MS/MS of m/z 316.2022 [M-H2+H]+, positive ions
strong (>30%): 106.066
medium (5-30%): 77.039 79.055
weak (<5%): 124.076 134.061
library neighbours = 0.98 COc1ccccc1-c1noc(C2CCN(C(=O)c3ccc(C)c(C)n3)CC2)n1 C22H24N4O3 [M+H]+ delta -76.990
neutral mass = 317.2103
formula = C18H27N3O2
precursor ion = C18H26N3O2+
fragments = 106.066 C7H8N+; 79.055 C6H7+; 77.039 C6H5+
diagnostic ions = 77.039 = phenyl
smiles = CCC(C)C(=O)Nc1ccccc1CN1CCCC(C(N)=O)C1
instrument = Bruker timsTOF Pro 2
collision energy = 60 eV
ccs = 173.5
